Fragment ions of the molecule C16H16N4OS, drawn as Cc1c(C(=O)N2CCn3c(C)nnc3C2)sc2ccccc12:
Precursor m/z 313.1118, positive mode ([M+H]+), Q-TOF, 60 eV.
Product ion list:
68.9790|7;103.0544|17;115.0547|8;137.0821|4;147.0267|100;175.0215|45;177.0169|4
Ion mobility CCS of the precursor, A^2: 176.4
